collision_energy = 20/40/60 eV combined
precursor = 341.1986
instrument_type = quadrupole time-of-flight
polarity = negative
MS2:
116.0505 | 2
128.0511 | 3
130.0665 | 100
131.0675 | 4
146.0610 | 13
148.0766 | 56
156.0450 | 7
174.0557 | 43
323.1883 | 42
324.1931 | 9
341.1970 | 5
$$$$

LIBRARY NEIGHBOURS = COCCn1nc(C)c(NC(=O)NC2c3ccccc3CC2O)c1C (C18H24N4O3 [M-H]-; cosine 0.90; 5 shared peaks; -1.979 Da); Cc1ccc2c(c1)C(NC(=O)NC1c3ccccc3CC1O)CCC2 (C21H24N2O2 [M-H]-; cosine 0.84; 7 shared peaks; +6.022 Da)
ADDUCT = [M-H]-
FORMULA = C19H26N4O2
FRAGMENTS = 323.1883 C19H23N4O-; 174.0557 C10H8NO2-; 148.0766 C9H10NO-; 146.0610 C9H8NO-; 130.0665 C9H8N-
NEUTRAL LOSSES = H2O (water) to 323.1883
RDBE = 9
SMILES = CCc1c(NC(=O)NC2c3ccccc3CC2O)cnn1CC(C)C
